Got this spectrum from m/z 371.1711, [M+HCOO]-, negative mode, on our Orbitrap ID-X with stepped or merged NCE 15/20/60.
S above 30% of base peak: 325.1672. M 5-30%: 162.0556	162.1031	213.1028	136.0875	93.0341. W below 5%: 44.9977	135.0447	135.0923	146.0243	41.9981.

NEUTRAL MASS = 326.1743
PRECURSOR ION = C19H23N4O4-
FRAGMENTS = 325.1672 C18H21N4O2-; 162.1031 C9H12N3-; 162.0556 C9H8NO2-; 146.0243 C8H4NO2-; 136.0875 C7H10N3-; 135.0923 C8H11N2-; 135.0447 C8H7O2-; 93.0341 C6H5O-
NEUTRAL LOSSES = CH2O2 (formic acid from the adduct) to 325.1672
DIAGNOSTIC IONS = 41.9981 = cyanate
FORMULA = C18H22N4O2
RDBE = 10
GROUPS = amide, phenol, aniline nitrogen, benzene ring, piperazine, pyrimidine
SMILES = CC(C)c1nccc(N2CCN(C(=O)c3cccc(O)c3)CC2)n1
